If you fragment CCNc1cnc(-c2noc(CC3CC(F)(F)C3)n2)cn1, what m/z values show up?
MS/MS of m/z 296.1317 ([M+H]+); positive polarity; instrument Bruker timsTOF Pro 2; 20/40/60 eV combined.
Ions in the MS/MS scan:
mass: 296.134 137.046 268.101 204.089 121.052 136.062 165.078 232.120 85.046 120.020
norm. int.: 100 27 18 16 10 7 4 4 2 2
assignment: [C13H16F2N5O+] - [C11H12F2N5O+] [C9H10N5O+] - - - [C11H14N5O+] [C5H6F+] -
CCS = 177.6
